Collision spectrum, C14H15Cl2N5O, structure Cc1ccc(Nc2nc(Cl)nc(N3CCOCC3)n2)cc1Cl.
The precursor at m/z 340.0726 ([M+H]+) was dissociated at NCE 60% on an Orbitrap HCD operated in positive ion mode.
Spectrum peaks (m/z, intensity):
+++ [> 30 %]: 69.0446 / 113.0708 / 167.0370 / 192.0321 / 193.0526 / 218.0480 / 228.0090 | ++ [5–30 %]: 105.0213 / 132.0681 / 138.0661 / 185.9871 / 296.0464 [C12H12Cl2N5+]
